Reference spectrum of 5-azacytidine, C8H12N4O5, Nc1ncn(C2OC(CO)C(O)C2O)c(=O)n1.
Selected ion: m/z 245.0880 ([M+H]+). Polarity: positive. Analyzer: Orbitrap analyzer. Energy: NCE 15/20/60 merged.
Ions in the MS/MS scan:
43.0290:5 45.0446:6 69.0081:7 71.0238:3 86.0347:14 97.0074:3 113.0457:100 157.0111:6 166.9956:13 185.0063:11 245.0889:2
